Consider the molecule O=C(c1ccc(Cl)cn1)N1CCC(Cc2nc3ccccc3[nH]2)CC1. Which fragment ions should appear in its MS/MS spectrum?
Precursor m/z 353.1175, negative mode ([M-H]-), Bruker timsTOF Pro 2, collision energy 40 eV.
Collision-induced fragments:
**strong [> 30 %]** 130.0534 / 185.1084 / 197.1084 / 353.1172
**medium [5–30 %]** 155.0014 / 170.0848 / 195.0930
**weak [≤ 5 %]** 167.0607 / 169.0771 / 212.1197
Collision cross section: 187.2
